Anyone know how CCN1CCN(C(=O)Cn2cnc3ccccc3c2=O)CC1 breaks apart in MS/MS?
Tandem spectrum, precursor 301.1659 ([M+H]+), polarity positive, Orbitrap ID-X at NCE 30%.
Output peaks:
(187.0503 100) <C10H7N2O2+>; (115.1229 56) <C6H15N2+>; (159.0552 41) <C9H7N2O+>; (301.1662 7) <C16H21N4O2+>; (177.0660 4)
